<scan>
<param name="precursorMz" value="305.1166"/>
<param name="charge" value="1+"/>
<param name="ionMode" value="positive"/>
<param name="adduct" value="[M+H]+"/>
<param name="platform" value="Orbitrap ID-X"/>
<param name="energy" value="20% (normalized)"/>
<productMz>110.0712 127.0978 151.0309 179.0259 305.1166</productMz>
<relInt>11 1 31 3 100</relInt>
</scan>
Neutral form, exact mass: 304.1091
Possible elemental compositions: C15H17ClN4O (+0.8 ppm), C12H17F5O3 (-1.5 ppm), C15H16F4O2 (+2.2 ppm), C13H13FN6O2 (+3.0 ppm); 24 CHNOPSFCl formulas within 5 ppm
Formula: C15H17ClN4O
Precursor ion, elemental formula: C15H18ClN4O+
Which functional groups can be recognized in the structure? amide, benzene ring, aryl chloride
Top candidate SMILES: Cc1nnc(CNC(=O)C2(c3ccc(Cl)cc3)CC2)n1C
Identify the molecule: 1-(4-chlorophenyl)-N-[(4,5-dimethyl-4H-1,2,4-triazol-3-yl)methyl]cyclopropane-1-carboxamide
